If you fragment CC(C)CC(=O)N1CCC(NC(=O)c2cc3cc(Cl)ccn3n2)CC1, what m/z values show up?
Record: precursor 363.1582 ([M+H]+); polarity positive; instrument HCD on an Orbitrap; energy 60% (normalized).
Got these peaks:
#M/Z,RelativeIntensity,assignment
84.0804,100,C5H10N+
197.0113,93,
56.0492,48,C3H6N+
55.0540,36,C4H7+
57.0696,35,C4H9+
67.0539,8,C5H7+
42.0336,6,C2H4N+
169.0163,5,
